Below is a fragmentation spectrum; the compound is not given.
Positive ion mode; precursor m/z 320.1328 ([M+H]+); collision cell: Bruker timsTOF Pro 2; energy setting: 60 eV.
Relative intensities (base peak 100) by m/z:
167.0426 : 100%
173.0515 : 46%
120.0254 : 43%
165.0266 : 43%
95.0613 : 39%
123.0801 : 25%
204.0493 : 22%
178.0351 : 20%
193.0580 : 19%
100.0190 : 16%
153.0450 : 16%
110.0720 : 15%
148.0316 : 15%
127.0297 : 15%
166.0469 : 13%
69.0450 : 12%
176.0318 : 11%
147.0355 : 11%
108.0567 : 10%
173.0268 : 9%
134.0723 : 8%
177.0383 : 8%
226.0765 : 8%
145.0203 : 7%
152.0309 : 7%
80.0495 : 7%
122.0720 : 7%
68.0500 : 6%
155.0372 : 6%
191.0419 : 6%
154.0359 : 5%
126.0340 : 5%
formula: C15H15F2N5O
smiles: COCc1nc2n(n1)CC(Nc1c(F)cc(C#N)cc1F)CC2
name: 3,5-difluoro-4-{[2-(methoxymethyl)-5H,6H,7H,8H-[1,2,4]triazolo[1,5-a]pyridin-6-yl]amino}benzonitrile
